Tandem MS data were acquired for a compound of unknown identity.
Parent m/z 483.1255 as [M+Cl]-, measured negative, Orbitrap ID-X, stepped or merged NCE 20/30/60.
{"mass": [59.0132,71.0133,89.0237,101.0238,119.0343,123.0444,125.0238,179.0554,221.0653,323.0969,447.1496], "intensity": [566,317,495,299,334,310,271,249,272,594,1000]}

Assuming [M+Cl]-, subtracting the adduct gives 483.1255 - 34.9694 = 448.1561 Da for the neutral.
5 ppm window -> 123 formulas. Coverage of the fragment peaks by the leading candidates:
C16H28N6O5S2 -0.4 ppm, 79%
C16H20N10O6 -1.4 ppm, 79%
C19H28O12 -4.4 ppm, 100%
best_formula=C19H28O12 ppm_error=-4.4 rdbe=6
Which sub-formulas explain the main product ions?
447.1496 C19H27O12-, loss of hydrogen chloride (ClH)
323.0969 C12H19O10-, loss of C7H9ClO2
119.0343 C4H7O4-, loss of C15H21ClO8
89.0237 C3H5O3-, loss of C16H23ClO9
59.0132 C2H3O2-, loss of C17H25ClO10; acetate or sugar cross-ring ion
Substructures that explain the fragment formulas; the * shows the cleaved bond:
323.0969 *C1OC(COC2OC(CO)C(O)C(O)C2O)C(O)C(O)C1O
119.0343 *OC(CO)C(O)C(*)O
The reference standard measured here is Orcinol gentiobioside, C19H28O12, Cc1cc(O)cc(OC2OC(COC3OC(CO)C(O)C(O)C3O)C(O)C(O)C2O)c1.
Class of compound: Organic oxygen compounds > Organooxygen compounds
Organism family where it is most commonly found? Hypoxidaceae
